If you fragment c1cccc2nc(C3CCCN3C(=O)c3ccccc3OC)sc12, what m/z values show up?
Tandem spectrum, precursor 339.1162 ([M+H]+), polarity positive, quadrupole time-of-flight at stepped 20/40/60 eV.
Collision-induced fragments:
mz:77.0386 int:19; mz:79.0542 int:2; mz:92.0258 int:5;
mz:135.0447 int:100; mz:188.0534 int:5; mz:339.1163 int:13
CCS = 175.4
